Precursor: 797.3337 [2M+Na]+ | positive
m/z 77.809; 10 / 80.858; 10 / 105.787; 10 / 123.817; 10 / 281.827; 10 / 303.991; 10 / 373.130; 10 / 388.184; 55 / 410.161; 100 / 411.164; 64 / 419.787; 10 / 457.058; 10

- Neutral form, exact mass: 387.1707
- State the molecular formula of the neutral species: C19H22FN5O3
- Which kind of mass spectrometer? Bruker timsTOF Pro 2
- Which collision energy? 40 eV
- CCS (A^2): 258.6
